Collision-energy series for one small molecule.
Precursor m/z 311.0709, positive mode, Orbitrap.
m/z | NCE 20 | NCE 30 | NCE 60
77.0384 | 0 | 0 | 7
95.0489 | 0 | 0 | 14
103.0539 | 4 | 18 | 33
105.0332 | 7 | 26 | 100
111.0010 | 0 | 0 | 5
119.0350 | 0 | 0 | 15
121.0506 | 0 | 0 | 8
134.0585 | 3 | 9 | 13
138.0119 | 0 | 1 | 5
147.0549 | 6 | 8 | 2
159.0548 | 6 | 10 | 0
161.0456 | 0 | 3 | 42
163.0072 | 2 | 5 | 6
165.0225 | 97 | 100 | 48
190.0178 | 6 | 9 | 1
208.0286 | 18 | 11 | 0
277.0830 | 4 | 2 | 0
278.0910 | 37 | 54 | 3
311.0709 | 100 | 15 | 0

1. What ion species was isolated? [M+H]+
2. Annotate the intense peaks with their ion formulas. 165.0225 C6H5N4S+, 159.0548 C9H7N2O+, 119.0350 C5H3N4+
3. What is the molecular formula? C14H10N6OS
4. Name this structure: 6-{[(5-phenyl-1,3,4-oxadiazol-2-yl)methyl]sulfanyl}-9H-purine
5. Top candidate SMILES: c1ccc(-c2nnc(CSc3ncnc4nc[nH]c34)o2)cc1
